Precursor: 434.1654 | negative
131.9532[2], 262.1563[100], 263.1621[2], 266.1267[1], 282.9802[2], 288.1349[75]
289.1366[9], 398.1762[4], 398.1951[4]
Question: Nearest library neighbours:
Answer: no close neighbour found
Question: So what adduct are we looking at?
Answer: [M+Cl]-
Question: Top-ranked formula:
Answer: C22H26FN3O3
Question: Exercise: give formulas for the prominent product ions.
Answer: 288.1349 C15H18N3O3-, 262.1563 C14H20N3O2-
Question: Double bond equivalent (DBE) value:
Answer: 11
Question: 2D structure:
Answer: COc1ccccc1N1CCC(NC(=O)CNC(=O)Cc2cccc(F)c2)CC1
Question: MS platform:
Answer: Bruker timsTOF Pro 2
Question: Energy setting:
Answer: 40 eV
Question: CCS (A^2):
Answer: 204.6
